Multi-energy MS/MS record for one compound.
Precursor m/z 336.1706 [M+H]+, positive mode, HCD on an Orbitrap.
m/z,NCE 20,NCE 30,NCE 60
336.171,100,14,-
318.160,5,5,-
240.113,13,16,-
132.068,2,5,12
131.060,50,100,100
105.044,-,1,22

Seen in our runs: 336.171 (C20H22N3O2+) tops the low-energy scan, 131.060 (C8H7N2+) tops the high-energy scan.
fragments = 240.113 C14H14N3O+, 132.068 C8H8N2+, 131.060 C8H7N2+
formula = C20H21N3O2
smiles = O=C(Nc1cccc(OCc2cn3ccccc3n2)c1)C1CCCC1
